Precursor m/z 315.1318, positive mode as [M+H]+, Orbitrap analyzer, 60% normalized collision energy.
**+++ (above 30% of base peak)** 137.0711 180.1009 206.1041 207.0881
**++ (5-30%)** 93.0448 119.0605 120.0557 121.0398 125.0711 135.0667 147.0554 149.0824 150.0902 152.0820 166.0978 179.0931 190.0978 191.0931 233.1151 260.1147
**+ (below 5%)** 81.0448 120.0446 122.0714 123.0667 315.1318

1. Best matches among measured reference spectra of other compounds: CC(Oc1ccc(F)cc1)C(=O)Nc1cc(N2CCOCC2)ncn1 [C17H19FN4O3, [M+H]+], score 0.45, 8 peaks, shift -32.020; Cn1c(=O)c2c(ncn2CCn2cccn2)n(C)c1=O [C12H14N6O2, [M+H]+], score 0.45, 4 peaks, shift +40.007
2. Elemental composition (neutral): C13H14N8O2
3. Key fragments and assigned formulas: 206.1041 C9H12N5O+; 166.0978 C8H12N3O+; 135.0667 C6H7N4+
4. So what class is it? Organic nitrogen compounds > Organonitrogen compounds > Amines
5. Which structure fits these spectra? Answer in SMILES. O=c1c(-n2ccnn2)c[nH]n1-c1cc(N2CCOCC2)ncn1
6. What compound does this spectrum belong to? Molidustat
